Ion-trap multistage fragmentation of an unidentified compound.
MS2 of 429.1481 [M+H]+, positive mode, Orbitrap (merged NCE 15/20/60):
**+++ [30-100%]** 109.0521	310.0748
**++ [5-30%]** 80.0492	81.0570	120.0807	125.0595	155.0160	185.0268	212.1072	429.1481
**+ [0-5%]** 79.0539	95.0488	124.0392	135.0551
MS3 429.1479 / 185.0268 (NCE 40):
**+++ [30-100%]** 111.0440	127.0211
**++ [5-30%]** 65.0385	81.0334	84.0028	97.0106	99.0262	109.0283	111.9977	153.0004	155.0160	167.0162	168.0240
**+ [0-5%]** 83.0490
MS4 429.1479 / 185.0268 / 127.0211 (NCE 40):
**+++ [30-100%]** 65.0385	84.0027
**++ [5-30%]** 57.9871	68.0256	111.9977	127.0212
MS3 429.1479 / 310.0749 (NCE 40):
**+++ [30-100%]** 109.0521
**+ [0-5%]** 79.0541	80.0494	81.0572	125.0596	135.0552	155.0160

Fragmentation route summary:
C22H25N2O5S+, minus C14H16N2O2 gives C8H9O3S+, minus C2H2O2 gives C6H7OS+
C22H25N2O5S+, minus C8H9N gives C14H16NO5S+
- Composition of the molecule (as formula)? C22H24N2O5S
- Propose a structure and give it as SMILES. COc1ccc(OC)c(S(=O)(=O)NCC(c2ccco2)N2CCc3ccccc32)c1
